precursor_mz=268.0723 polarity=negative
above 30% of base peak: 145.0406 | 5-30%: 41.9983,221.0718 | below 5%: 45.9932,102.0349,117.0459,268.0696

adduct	[M-H]-
formula	C14H11N3O3
fragments	221.0718 C14H9N2O-; 145.0406 C8H5N2O-; 41.9983 CNO-
diagnostic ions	41.9983 = cyanate
smiles	O=C1NC(c2ccc([N+](=O)[O-])cc2)Nc2ccccc21
instrument	Orbitrap ID-X, MSn scans merged into one pseudo-MS2
collision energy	NCE 15/20/40/60 merged
